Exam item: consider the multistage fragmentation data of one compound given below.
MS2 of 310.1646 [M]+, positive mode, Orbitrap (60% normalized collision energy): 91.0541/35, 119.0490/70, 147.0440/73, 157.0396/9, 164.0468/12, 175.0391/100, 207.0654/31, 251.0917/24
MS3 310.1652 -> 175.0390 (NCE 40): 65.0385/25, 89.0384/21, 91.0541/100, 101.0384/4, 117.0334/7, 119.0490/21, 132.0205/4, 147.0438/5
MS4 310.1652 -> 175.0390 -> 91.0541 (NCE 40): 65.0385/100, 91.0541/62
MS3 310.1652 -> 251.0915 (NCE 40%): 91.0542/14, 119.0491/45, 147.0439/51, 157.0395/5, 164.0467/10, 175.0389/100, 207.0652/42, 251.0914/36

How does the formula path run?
C16H24NO5+ -(C6H17NO2)-> C10H7O3+ -(C3O3)-> C7H7+
C16H24NO5+ -(C3H9N)-> C13H15O5+
1. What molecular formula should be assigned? C16H24NO5+
2. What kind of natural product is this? Shikimates and Phenylpropanoids / Phenylpropanoids (C6-C3)
3. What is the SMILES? C(=Cc1cc(OC)c(O)c(OC)c1)C(=O)OCC[N+](C)(C)C
4. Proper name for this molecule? sinapine iodide
5. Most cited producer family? Brassicaceae
